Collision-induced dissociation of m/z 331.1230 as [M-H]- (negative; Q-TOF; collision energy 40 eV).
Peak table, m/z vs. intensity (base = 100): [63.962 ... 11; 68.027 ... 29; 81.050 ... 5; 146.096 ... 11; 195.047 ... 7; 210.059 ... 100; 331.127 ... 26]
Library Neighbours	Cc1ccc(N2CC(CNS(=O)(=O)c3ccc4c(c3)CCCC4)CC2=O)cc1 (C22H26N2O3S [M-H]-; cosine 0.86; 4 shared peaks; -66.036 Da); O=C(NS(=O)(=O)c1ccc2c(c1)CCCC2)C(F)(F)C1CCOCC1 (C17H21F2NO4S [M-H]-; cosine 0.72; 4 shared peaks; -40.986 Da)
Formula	C16H20N4O2S
Precursor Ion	C16H19N4O2S-
Smiles	O=S(=O)(NC1CCCn2ncnc21)c1ccc2c(c1)CCCC2
